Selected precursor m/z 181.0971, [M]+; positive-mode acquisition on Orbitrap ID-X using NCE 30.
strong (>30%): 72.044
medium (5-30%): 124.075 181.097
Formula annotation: C9H13N2O2+
Which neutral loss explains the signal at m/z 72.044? C6H7NO
How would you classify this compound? Organoheterocyclic compounds > Pyridines and derivatives > Methylpyridines
Top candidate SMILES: N(C)(C)C(=O)Oc1ccc[n+](C)c1
Best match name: pyridostigmine
